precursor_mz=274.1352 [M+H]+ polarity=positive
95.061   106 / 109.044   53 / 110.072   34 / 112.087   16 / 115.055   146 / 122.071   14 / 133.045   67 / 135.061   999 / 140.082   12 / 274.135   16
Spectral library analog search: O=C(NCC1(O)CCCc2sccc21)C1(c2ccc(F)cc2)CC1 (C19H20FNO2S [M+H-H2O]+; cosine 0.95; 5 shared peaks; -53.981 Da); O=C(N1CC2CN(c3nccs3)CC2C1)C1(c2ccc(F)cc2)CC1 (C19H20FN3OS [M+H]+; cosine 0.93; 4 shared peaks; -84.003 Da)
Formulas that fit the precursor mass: C15H16FN3O (+0.7 ppm), C15H19N3S (-7.5 ppm), C9H18F3N3O3 (-7.7 ppm); 16 CHNOPSFCl formulas within 10 ppm
Elemental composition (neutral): C15H16FN3O
Formula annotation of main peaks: 135.061 C9H8F+, 133.045 C9H6F+, 115.055 C9H7+, 109.044 C7H6F+, 95.061 C5H7N2+
What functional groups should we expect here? amide; benzene ring; pyrazole; aryl fluoride
Q: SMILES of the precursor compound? Cc1c(NC(=O)C2CCc3cc(F)ccc32)cnn1C
Instrument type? Bruker timsTOF Pro 2
Energy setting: 40 eV
CCS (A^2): 168.0
